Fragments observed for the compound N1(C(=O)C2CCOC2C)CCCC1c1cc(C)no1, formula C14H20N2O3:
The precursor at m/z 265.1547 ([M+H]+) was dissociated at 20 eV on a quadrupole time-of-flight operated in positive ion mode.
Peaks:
#m/z Intensity ion
69.0337 5 C4H5O+
70.0653 8 C4H8N+
82.0287 3 C4H4NO+
84.0444 2 C4H6NO+
108.0809 3 C7H10N+
113.0599 5 C6H9O2+
136.0758 8 C8H10NO+
153.1027 100 C8H13N2O+
179.0821 34 C9H11N2O2+
235.1454 2 C13H19N2O2+
247.1445 5 C14H19N2O2+
265.1548 40 C14H21N2O3+
